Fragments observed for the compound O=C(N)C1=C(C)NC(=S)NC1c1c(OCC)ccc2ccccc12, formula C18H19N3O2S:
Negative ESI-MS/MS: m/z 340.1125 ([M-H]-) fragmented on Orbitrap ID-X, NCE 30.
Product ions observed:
57.9751 [100] 168.0227 [52] 125.0171 [27]
